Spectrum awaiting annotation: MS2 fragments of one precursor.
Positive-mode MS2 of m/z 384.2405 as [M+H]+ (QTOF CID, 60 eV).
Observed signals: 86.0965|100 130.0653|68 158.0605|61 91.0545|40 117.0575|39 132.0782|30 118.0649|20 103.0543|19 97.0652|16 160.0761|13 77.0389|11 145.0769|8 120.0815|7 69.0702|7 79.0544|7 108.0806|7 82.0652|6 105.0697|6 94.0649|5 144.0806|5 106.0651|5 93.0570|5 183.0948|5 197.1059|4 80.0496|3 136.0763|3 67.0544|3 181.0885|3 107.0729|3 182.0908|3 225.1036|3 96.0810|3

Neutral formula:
C21H29N5O2
Functional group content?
amide, tertiary amine, benzene ring, piperidine
Output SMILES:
Cc1cccc(-n2cc(C(=O)NCC3(N4CCCCC4)CCOCC3)nn2)c1
